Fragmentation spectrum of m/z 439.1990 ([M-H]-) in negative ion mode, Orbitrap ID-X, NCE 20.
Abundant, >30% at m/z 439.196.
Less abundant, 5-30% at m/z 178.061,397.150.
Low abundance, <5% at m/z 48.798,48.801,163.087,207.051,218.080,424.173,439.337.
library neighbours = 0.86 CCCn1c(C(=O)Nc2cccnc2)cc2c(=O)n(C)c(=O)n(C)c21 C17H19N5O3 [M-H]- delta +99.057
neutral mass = 440.2060
candidate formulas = C23H28N4O5 (+0.7 ppm), C19H33FO10 (+1.1 ppm), C24H24N8O (-2.3 ppm); 74 CHNOPSFCl formulas within 5 ppm
formula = C23H28N4O5
precursor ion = C23H27N4O5-
smiles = CCCCOC(=O)c1ccc(NC(=O)c2cc3c(=O)n(C)c(=O)n(C)c3n2CCC)cc1
